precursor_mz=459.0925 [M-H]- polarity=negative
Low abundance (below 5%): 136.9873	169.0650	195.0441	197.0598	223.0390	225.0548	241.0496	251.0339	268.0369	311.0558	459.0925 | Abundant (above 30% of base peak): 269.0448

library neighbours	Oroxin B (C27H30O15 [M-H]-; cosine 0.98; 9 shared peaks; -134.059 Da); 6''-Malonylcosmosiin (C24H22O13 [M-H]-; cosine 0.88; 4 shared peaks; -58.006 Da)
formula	C22H20O11
fragments	269.0448 C15H9O5-; 268.0369 C15H8O5-; 251.0339 C15H7O4-; 241.0496 C14H9O4-; 223.0390 C14H7O3-
class	Flavonoids
np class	Shikimates and Phenylpropanoids; Flavonoids
smiles	COC(=O)C1OC(Oc2cc3oc(-c4ccccc4)cc(=O)c3c(O)c2O)C(O)C(O)C1O
name	Baicalin methyl ester
reported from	Scutellaria baicalensis
instrument	Orbitrap ID-X
collision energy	stepped or merged NCE 15/20/60
